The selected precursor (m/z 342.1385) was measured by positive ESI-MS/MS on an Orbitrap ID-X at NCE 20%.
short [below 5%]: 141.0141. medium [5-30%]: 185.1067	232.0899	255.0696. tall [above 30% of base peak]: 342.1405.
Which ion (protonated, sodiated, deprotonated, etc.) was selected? [M+NH4]+. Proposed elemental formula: C17H16N4OS. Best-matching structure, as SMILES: C1(c2cn3nc(C(=O)Nc4ccccc4SC)ccc3n2)CC1.
